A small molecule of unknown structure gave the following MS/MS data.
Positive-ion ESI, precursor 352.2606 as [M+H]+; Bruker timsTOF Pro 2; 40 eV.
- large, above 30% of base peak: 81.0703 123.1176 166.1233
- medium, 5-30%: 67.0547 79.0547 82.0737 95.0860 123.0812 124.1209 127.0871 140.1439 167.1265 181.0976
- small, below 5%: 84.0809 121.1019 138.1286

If [M+H]+ is correct, the neutral compound is 352.2606 - 1.0073 = 351.2533 Da.
Mass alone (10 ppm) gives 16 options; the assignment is C19H33N3O3, error +3.2 ppm, RDBE 5.
Fragment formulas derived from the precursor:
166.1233 C10H16NO+, loss of C9H18N2O2
140.1439 C9H18N+, loss of C10H16N2O3
123.1176 C9H15+, loss of C10H19N3O3
123.0812 C8H11O+, loss of C11H23N3O2
95.0860 C7H11+, loss of C12H23N3O3
81.0703 C6H9+, loss of C13H25N3O3
67.0547 C5H7+, loss of C14H27N3O3
Putative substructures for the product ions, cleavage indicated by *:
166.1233 *C(=O)N1C(C)CC2CCCCC21
140.1439 *N1C(C)CC2CCCCC21
123.1176 *C(C)CC1CCCCC1*
95.0860 *CC1CCCCC1*
Identified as COCCC(=O)N1CCC(NC(=O)N2C(C)CC3CCCCC32)CC1 (molecular formula C19H33N3O3).
